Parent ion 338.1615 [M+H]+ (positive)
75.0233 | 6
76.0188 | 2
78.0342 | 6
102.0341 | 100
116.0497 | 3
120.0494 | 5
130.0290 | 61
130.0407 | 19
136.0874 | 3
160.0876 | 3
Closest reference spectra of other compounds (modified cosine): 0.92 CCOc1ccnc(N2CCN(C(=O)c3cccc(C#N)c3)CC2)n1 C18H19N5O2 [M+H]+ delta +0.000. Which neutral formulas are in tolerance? C18H19N5O2 (+1.0 ppm), C14H27NO6S (-5.0 ppm), C11H24FN7S2 (+7.0 ppm), C16H29Cl2NO2 (-9.8 ppm); 38 CHNOPSFCl formulas within 10 ppm. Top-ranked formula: C18H19N5O2. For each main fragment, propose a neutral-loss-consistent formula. 130.0407 C7H4N3+, 130.0290 C8H4NO+, 102.0341 C7H4N+, 78.0342 C5H4N+, 75.0233 C6H3+. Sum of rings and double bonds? 12. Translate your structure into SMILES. COC1CC(c2nc(C3CC3)n[nH]2)N(C(=O)c2ccc(C#N)cc2)C1. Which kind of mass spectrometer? Bruker timsTOF Pro 2. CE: 60 eV. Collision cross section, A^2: 188.0.
